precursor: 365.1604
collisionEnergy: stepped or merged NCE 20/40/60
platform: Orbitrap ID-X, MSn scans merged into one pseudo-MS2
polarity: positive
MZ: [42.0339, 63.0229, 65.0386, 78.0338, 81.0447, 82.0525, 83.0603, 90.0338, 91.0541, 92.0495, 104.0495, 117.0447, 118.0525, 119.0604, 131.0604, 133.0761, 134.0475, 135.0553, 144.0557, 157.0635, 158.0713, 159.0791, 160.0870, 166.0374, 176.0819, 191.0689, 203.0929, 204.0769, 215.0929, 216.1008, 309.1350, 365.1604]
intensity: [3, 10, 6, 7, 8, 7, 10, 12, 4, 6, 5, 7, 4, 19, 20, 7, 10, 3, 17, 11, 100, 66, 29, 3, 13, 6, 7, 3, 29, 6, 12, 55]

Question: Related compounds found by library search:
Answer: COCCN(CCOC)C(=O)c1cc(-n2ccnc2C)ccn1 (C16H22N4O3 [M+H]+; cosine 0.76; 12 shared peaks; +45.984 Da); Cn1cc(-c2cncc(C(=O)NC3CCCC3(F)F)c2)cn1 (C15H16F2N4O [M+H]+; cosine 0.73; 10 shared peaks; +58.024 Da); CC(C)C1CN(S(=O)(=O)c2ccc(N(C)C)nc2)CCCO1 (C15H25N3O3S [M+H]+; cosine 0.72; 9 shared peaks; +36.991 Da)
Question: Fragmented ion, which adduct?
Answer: [M+H]+
Question: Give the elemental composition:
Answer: C20H20N4O3
Question: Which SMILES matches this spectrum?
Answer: Cc1nccn1-c1ccnc(C(=O)NCCc2ccc3c(c2)OCCO3)c1
